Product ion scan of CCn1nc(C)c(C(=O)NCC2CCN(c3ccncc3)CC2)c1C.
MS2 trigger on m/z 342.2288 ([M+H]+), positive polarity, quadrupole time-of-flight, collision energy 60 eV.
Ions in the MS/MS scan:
79.042 (7) = C5H5N+ | 93.058 (3) = C6H7N+ | 107.062 (14) = C6H7N2+
108.068 (9) = C6H8N2+ | 119.061 (2) = C7H7N2+ | 120.069 (2) = C7H8N2+
121.077 (3) = C7H9N2+ | 123.056 (100) = C6H7N2O+ | 133.078 (6) = C8H9N2+
147.093 (3) = C9H11N2+ | 151.087 (33) = C8H11N2O+ | 161.108 (6) = C10H13N2+
175.124 (5) = C11H15N2+ | 192.150 (2) = C11H18N3+ | 218.130 (7) = C12H16N3O+
CCS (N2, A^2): 193.8
